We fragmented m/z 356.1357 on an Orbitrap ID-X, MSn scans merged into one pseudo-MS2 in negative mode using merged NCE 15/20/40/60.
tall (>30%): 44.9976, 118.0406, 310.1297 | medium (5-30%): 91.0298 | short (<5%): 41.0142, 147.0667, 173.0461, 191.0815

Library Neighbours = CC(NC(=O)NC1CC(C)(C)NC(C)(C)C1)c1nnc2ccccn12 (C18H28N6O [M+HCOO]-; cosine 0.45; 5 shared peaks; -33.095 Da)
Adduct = [M+HCOO]-
Candidate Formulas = C16H25NOS2 (-0.8 ppm), C12H22FNO7 (-1.7 ppm), C16H17N5O2 (-2.3 ppm), C10H22ClN5O4 (+4.7 ppm); 13 CHNOPSFCl formulas within 5 ppm
Formula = C16H17N5O2
Smiles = c1cc(CNC(=O)NCc2nnc3ccccn23)ccc1OC
